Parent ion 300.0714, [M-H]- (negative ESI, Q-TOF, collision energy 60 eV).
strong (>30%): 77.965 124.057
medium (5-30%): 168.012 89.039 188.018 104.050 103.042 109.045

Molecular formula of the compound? C13H16FNO4S
What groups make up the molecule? carboxylic acid, sulfonamide, benzene ring, aryl fluoride
Annotation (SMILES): C1CCC1(CC(=O)O)NS(=O)(=O)c1cc(C)ccc1F
